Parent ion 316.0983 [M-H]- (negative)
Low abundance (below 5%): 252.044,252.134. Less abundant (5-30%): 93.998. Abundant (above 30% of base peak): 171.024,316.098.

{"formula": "C12H19N3O5S", "precursor_ion": "C12H18N3O5S-", "rdbe": "5", "smiles": "CNS(=O)(=O)c1ccc(C(=O)NC(C)C(OC)OC)cn1", "instrument": "Bruker timsTOF Pro 2", "collision_energy": "20 eV", "ccs": "176.3"}
